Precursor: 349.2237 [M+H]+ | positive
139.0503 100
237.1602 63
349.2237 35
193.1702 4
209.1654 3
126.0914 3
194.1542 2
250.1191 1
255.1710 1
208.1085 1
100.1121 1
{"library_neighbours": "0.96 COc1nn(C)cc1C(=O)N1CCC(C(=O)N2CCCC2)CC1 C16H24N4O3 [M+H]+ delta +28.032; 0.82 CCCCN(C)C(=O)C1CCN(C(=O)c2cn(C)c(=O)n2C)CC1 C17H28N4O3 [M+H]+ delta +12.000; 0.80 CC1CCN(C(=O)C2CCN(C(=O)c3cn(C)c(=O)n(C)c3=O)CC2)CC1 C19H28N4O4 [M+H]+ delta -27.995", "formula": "C18H28N4O3", "smiles": "c1(OC)nn(C)cc1C(=O)N1CCC(C(=O)N2CCCC(C)C2)CC1", "instrument": "Orbitrap ID-X", "collision_energy": "NCE 20%"}
